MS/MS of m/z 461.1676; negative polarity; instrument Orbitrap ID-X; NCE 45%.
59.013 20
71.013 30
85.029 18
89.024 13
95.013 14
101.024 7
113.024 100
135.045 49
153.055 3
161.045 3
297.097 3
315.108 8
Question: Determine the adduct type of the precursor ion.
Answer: [M-H]-
Question: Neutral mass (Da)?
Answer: 462.1737
Question: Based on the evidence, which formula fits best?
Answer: C20H30O12
Question: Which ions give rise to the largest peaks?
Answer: 135.045 C8H7O2-; 113.024 C5H5O3-; 71.013 C3H3O2-
Question: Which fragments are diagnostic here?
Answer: 113.024 = hexuronic-acid or hexose ring fragment; 59.013 = acetate or sugar cross-ring ion
Question: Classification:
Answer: Organooxygen compounds
Question: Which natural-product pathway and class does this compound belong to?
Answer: Shikimates and Phenylpropanoids; Phenylethanoids (C6-C2); Phenylethanoids
Question: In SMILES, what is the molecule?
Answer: CC1OC(OC2C(O)C(CO)OC(OCCc3ccc(O)c(O)c3)C2O)C(O)C(O)C1O
Question: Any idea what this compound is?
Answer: Verbasoside
